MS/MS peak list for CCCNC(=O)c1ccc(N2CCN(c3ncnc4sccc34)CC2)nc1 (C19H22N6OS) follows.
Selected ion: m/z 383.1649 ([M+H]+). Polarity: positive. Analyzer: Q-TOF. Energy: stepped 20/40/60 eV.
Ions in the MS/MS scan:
324.0927|1000 <C16H14N5OS+>; 204.0597|527 <C10H10N3S+>; 383.1655|273 <C19H23N6OS+>; 178.0441|236 <C8H8N3S+>; 232.1454|98 <C13H18N3O+>; 147.0561|89 <C8H7N2O+>; 205.0581|81; 135.0019|67 <C6H3N2S+>; 151.0332|62; 206.1299|40 <C11H16N3O+>; 119.0610|30 <C7H7N2+>; 175.0867|28 <C10H11N2O+>
